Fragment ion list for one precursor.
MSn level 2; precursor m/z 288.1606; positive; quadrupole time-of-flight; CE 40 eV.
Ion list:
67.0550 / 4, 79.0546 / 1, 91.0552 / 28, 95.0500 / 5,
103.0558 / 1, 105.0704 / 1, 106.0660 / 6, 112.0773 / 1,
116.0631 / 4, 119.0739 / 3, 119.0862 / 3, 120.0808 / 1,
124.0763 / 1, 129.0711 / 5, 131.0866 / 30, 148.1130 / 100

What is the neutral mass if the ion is [M+H]+? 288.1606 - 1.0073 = 287.1533 Da.
At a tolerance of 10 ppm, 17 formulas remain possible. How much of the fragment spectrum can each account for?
C17H21NO3 +4.1 ppm, 99%
C11H22N5O2P +7.7 ppm, 97%
C12H19F2N5O -8.5 ppm, 97%
C10H18FN7O2 +9.5 ppm, 97%
Parsimony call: C17H21NO3 (+4.1 ppm, RDBE 8) beats C11H22N5O2P, which covers the fragments equally but needs more heteroatom kinds.
Identify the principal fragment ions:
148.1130 C10H14N+, loss of C7H8O3
131.0866 C10H11+, loss of C7H11NO3
129.0711 C10H9+, loss of C7H13NO3
106.0660 C7H8N+, loss of C10H14O3
95.0500 C6H7O+, loss of C11H15NO2
91.0552 C7H7+, loss of C10H15NO3
67.0550 C5H7+, loss of C12H15NO3
Fragment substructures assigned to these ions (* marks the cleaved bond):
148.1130 *NCC(*)(CC)c1ccccc1
131.0866 *CC(*)(CC)c1ccccc1
129.0711 *CC(*)(CC)c1ccccc1
95.0500 *C(=O)C1CC=CC1
Everything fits CCC(CNC(=O)C1CC=CC1)(C(=O)O)c1ccccc1, a C17H21NO3 molecule.
